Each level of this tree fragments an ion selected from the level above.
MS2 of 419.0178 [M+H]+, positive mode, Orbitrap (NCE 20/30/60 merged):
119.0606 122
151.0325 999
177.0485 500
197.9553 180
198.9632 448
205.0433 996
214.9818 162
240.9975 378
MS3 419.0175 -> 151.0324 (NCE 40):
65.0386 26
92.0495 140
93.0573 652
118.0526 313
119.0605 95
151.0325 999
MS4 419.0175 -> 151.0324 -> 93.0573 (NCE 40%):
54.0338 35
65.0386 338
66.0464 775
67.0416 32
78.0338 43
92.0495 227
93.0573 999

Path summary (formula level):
C17H16BrN4O2S+ -(C10H9BrN2O2)-> C7H7N2S+ -(CNS)-> C6H7N+
formula: C17H15BrN4O2S
class: Organoheterocyclic compounds / Benzimidazoles
smiles: CC(Sc1nc2ccccc2[nH]1)C(=O)NN=Cc1cc(Br)ccc1O
name: KH7
